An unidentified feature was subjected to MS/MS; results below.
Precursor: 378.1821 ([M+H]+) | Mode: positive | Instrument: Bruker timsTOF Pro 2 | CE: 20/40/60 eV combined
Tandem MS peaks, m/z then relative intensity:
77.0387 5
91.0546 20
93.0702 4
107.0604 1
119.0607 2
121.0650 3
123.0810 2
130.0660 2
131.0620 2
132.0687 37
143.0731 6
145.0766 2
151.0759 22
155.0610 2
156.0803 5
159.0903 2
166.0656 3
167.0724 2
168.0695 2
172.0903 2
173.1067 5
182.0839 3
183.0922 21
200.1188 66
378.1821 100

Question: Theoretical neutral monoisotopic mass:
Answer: 377.1739
Question: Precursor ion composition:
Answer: C22H24N3O3+
Question: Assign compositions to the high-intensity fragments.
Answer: 200.1188 C12H14N3+, 183.0922 C12H11N2+, 151.0759 C9H11O2+
Question: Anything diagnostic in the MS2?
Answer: 91.0546 = benzyl/tropylium; 77.0387 = phenyl
Question: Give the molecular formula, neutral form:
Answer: C22H23N3O3
Question: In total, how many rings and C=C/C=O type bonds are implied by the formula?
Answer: 13
Question: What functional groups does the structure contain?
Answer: amide; methoxy; benzene ring; pyrazole
Question: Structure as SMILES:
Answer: COc1cccc(OC)c1CC(=O)Nc1c2c(nn1-c1ccccc1)CCC2
